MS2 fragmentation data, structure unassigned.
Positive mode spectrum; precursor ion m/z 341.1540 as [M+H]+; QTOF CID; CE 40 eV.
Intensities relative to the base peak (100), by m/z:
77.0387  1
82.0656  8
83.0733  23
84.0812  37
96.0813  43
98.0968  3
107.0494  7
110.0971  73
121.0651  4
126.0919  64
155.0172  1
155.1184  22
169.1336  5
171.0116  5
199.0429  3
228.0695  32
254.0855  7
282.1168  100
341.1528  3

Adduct [M+H]+ -> M = 341.1540 - 1.0073 = 340.1467 Da
Taking C16H24N2O4S from the 59 candidates at 10 ppm (+3.1 ppm error, RDBE 6).
Fragment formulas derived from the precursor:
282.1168 C14H20NO3S+, loss of C2H5NO
228.0695 C10H14NO3S+, loss of C6H11NO
126.0919 C7H12NO+, loss of C9H13NO3S
110.0971 C7H12N+, loss of C9H13NO4S
96.0813 C6H10N+, loss of C10H15NO4S
84.0812 C5H10N+, loss of C11H15NO4S; tetrahydropyridinium (piperidine type)
83.0733 C5H9N+, loss of C11H16NO4S
Fragment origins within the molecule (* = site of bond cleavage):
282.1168 *C1CCCN(CCS(=O)(=O)c2cccc(OC)c2)C1
126.0919 *CCCC(C*)NC(C)=O
110.0971 *CCN1CCCC(*)C1
96.0813 *CN1CCCC(*)C1
Record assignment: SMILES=COc1cccc(S(=O)(=O)CCN2CCCC(NC(C)=O)C2)c1; formula=C16H24N2O4S
